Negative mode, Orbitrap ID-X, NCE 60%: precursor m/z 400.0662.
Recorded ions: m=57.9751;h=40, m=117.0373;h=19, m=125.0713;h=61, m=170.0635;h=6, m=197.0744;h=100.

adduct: [M+Cl]-
formula: C17H20ClN3O2S
groups: amide, benzene ring, thiazole, aryl chloride
name: N-(4-{[(3-chloro-4-methylphenyl)carbamoyl]methyl}-1,3-thiazol-2-yl)-2,2-dimethylpropanamide
smiles: Cc1ccc(NC(=O)Cc2csc(NC(=O)C(C)(C)C)n2)cc1Cl
